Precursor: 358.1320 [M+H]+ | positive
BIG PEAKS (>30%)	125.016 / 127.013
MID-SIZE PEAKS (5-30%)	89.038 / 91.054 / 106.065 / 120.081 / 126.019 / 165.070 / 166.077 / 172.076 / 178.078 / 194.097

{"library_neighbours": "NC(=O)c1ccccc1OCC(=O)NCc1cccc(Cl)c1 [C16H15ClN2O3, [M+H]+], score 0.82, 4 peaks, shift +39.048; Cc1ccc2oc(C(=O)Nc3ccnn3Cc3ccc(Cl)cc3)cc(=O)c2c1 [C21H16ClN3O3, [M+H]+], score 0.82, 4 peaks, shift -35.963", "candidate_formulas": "C19H20ClN3O2 (+0.9 ppm), C11H21ClF5N3O2 (+1.3 ppm), C11H21F2N5O4S (-9.8 ppm); 72 CHNOPSFCl formulas within 10 ppm", "formula": "C19H20ClN3O2", "diagnostic_ions": "125.016 = chlorobenzyl, 91.054 = benzyl/tropylium", "rdbe": "11", "smiles": "NCc1cccc(NC(=O)C2CC(=O)N(Cc3ccccc3Cl)C2)c1", "name": "N-[3-(aminomethyl)phenyl]-1-[(2-chlorophenyl)methyl]-5-oxopyrrolidine-3-carboxamide", "instrument": "Bruker timsTOF Pro 2", "collision_energy": "60 eV", "ccs": "175.3"}
